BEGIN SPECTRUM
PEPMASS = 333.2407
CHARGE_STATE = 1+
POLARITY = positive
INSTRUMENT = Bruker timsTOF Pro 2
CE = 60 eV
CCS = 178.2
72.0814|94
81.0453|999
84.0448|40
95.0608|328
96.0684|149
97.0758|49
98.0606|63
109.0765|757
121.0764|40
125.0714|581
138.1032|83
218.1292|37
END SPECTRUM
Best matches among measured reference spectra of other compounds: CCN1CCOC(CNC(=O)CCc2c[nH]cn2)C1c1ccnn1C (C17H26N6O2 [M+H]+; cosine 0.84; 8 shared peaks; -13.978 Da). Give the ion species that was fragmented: [M+H]+. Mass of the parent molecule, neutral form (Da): 332.2325. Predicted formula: C17H28N6O. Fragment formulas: 125.0714 C6H9N2O+, 109.0765 C6H9N2+, 96.0684 C5H8N2+, 95.0608 C5H7N2+, 81.0453 C4H5N2+. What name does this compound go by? [(1-ethyl-1H-pyrazol-5-yl)methyl]({[(2S,3S)-4-ethyl-3-(1-methyl-1H-pyrazol-4-yl)morpholin-2-yl]methyl})amine. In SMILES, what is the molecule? CCN1CCOC(CNCc2ccnn2CC)C1c1cnn(C)c1.
